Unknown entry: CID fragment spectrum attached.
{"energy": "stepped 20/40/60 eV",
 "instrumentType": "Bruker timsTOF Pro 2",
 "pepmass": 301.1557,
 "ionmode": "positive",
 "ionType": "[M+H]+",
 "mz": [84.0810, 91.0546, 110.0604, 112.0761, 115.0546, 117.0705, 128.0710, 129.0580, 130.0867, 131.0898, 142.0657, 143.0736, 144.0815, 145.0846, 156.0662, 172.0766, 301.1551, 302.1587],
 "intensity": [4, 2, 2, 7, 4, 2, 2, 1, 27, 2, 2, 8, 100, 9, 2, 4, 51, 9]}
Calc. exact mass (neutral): 300.1474. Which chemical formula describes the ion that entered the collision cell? C17H21N2O3+. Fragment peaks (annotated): 144.0815 C10H10N+, 143.0736 C10H9N+, 130.0867 C6H12NO2+, 112.0761 C6H10NO+, 84.0810 C5H10N+. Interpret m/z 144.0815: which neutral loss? C7H11NO3. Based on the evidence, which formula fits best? C17H20N2O3. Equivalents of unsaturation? 9. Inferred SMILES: Cc1cccc2[nH]cc(CC(=O)N3CCC(C(=O)O)CC3)c12. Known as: 1-[2-(4-methyl-1H-indol-3-yl)acetyl]piperidine-4-carboxylic acid.
